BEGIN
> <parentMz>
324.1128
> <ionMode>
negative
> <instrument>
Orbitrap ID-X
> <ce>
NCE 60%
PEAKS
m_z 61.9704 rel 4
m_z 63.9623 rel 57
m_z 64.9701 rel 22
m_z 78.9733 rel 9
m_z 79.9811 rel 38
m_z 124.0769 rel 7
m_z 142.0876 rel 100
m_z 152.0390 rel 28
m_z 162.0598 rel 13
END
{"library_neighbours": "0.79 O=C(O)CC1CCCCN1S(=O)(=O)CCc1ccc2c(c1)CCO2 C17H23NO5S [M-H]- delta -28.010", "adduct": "[M+HCOO]-", "candidate_formulas": "C11H19ClFN3O2 (-1.4 ppm), C11H21NO5S (+2.0 ppm), C14H18ClN3O (+2.7 ppm), C12H23ClNO2P (-3.2 ppm), C13H23Cl2NO (-3.8 ppm); 11 CHNOPSFCl formulas within 5 ppm", "formula": "C11H21NO5S", "precursor_ion": "C12H22NO7S-", "groups": "carboxylic acid; methoxy; sulfonamide", "smiles": "COCC(C)S(=O)(=O)NC1CCC(C(=O)O)CC1"}
